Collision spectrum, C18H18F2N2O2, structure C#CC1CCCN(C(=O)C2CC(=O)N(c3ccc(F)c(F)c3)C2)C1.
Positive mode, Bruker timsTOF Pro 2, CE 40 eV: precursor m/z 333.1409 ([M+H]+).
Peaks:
# TALL (30-100%)
142.047
# MEDIUM (5-30%)
192.102	164.107	146.097	132.081	114.028	110.097
# SHORT (0-5%)
196.057	136.076	118.065	115.035	91.055
CCS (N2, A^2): 176.9
